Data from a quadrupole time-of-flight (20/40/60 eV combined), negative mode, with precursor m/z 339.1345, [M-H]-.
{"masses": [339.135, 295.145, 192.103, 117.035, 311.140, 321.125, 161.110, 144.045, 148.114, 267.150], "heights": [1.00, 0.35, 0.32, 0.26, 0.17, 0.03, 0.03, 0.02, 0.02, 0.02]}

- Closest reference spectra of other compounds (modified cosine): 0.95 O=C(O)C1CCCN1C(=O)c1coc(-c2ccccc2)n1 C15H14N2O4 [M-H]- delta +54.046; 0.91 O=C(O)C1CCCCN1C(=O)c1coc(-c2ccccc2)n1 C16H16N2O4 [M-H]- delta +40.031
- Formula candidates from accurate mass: C19H20N2O4 (-1.6 ppm), C14H20F4N2O3 (+2.3 ppm), C8H21F4N6O2P (+5.3 ppm), C18H25ClO4 (-6.9 ppm), C15H30ClO2PS (+7.4 ppm); 63 CHNOPSFCl formulas within 10 ppm
- What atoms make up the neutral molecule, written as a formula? C19H20N2O4
- SMILES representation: O=C(O)C1CC2CCCCC2N1C(=O)c1coc(-c2ccccc2)n1
